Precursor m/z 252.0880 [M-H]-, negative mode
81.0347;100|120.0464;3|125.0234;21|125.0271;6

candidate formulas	C8H11F4N5 (+0.9 ppm), C12H15NO5 (+1.0 ppm), C9H16FNO6 (-3.5 ppm), C7H16ClN5O3 (+4.4 ppm), C10H12FN5O2 (-8.8 ppm); 10 CHNOPSFCl formulas within 10 ppm
formula	C12H15NO5
precursor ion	C12H14NO5-
rdbe	6
smiles	Cc1occc1C(=O)N1CCOC(CC(=O)O)C1
instrument	Bruker timsTOF Pro 2
collision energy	40 eV
ccs	159.9
